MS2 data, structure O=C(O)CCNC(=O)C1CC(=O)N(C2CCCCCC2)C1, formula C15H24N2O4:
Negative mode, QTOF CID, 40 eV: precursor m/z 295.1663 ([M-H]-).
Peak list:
peak_mz,Int.,annotation
98.0240,999,C4H4NO2-
223.1452,256,C12H19N2O2-
127.0510,85,C5H7N2O2-
88.0396,45,C3H6NO2-
70.0290,33,C3H4NO-
178.1236,24,C11H16NO-
